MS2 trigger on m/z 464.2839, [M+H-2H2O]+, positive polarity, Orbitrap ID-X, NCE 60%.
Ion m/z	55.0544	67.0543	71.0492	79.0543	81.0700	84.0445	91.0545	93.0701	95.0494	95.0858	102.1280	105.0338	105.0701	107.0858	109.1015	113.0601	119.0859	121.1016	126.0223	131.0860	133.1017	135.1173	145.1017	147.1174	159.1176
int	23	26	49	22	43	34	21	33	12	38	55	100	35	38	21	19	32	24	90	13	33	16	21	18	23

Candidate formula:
C26H45NO6S
Resolved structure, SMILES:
CC(CCC(=O)NCCS(=O)(=O)O)C1CCC2C3C(O)CC4CC(O)CCC4(C)C3CCC12C
